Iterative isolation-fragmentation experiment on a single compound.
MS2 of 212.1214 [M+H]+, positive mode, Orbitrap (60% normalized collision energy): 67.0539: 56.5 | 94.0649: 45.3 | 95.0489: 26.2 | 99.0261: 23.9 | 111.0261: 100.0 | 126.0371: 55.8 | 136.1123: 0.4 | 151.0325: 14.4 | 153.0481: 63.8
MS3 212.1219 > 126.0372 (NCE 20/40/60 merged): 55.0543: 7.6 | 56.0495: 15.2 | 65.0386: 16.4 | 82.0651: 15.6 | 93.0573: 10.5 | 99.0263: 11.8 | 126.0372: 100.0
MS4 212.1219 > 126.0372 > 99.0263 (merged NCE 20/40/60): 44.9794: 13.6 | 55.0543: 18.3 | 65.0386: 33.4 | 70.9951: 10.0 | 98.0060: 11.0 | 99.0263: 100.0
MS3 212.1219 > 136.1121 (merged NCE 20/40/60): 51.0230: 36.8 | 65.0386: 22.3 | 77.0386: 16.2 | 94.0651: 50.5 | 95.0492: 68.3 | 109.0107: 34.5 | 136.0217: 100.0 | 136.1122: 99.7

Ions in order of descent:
C10H18N3S+ -(C4H10N2)-> C6H8NS+ -(CHN)-> C5H7S+
{"formula": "C10H17N3S", "class": "Amines", "smiles": "CCCNC1CCc2nc(N)sc2C1", "name": "pramipexole"}
